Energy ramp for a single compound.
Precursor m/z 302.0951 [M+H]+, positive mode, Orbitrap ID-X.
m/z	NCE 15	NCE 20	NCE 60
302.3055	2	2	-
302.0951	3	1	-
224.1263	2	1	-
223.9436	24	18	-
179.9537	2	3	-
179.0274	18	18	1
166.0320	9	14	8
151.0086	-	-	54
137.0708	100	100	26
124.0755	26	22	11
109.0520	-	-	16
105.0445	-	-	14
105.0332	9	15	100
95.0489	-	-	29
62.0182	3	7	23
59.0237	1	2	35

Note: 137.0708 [C7H9N2O+] is the top peak at low CE, replaced by 105.0332 [C7H5O+] once the energy is high.
Question: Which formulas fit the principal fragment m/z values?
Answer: 179.0274 C8H7N2OS+, 166.0320 C8H8NOS+, 151.0086 C7H5NOS+, 137.0708 C7H9N2O+, 124.0755 C7H10NO+, 109.0520 C6H7NO+, 105.0445 C6H5N2+, 105.0332 C7H5O+
Question: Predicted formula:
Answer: C15H15N3O2S
Question: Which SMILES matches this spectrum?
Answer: COc1ccccc1NC(=S)NNC(=O)c1ccccc1
